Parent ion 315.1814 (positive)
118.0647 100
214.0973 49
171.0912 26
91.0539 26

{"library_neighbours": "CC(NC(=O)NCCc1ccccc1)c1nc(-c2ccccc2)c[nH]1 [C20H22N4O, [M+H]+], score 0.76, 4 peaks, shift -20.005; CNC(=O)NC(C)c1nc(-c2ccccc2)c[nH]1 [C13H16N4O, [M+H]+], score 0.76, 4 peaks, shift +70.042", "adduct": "[M+H]+", "formula": "C17H22N4O2", "fragments": "214.0973 C12H12N3O+; 171.0912 C11H11N2+", "groups": "urea, benzene ring, pyrazole", "smiles": "Cc1nn(-c2ccccc2)c(C)c1NC(=O)NCC1CCCO1", "instrument": "Orbitrap ID-X", "collision_energy": "60% (normalized)"}
